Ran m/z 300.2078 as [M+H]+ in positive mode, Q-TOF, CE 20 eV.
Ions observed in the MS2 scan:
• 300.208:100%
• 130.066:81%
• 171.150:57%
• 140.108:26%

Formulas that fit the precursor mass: C10H27ClFN7 (+1.6 ppm), C18H25N3O (+2.5 ppm), C17H30ClNO (-3.6 ppm), C13H25F4N3 (+6.9 ppm), C11H22FN9 (+7.7 ppm); 11 CHNOPSFCl formulas within 10 ppm
So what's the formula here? C18H25N3O
Degree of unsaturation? 8
Proposed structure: CC1CC(C(=O)N(C)Cc2cc3ccccc3[nH]2)CCN1C
